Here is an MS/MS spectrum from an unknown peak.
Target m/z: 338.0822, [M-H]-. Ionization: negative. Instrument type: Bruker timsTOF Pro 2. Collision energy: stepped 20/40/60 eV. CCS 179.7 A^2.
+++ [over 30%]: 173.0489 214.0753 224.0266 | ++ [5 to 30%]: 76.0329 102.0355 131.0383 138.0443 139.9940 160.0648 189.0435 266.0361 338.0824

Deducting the [M-H]- adduct from the precursor gives 338.0822 + 1.0073 = 339.0895 Da.
The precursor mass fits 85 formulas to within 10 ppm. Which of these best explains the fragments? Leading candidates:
C11H18FN3O6S -1.6 ppm, 97%
C14H17N3O5S +1.7 ppm, 100%
C12H22NO6PS -3.2 ppm, 97%
C9H18ClF4N5S -3.8 ppm, 89%
Of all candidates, C14H17N3O5S explains the product ions best (+1.7 ppm, RDBE 8).
Here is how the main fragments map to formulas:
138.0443 C6H6N2O2-, loss of C8H10NO3S
102.0355 C7H4N-, loss of C7H12N2O5S
76.0329 C6H4-, loss of C8H12N3O5S
Pieces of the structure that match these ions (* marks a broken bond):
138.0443 *C(=O)Nc1c(C)noc1C
76.0329 *c1cccc(*)c1
The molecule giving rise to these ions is CON(C)S(=O)(=O)c1cccc(C(=O)Nc2c(C)noc2C)c1 (C14H17N3O5S).
Closely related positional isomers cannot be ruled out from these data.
